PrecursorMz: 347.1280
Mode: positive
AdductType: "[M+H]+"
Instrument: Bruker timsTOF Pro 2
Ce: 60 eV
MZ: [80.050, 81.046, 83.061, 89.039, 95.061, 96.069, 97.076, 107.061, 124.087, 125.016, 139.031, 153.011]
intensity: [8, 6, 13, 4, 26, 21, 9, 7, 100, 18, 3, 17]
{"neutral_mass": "346.1197", "precursor_ion": "C17H20ClN4O2+", "fragments": "153.011 C8H6ClO+, 125.016 C7H6Cl+, 124.087 C6H10N3+, 97.076 C5H9N2+, 96.069 C5H8N2+, 95.061 C5H7N2+, 83.061 C4H7N2+, 80.050 C5H6N+", "diagnostic_ions": "125.016 = chlorobenzyl", "formula": "C17H19ClN4O2", "rdbe": "10", "groups": "amide, lactam, benzene ring, pyrazole, aryl chloride", "smiles": "n1c(C)cc(N2CCC(NC(=O)c3ccc(C)cc3Cl)C2=O)n1C"}
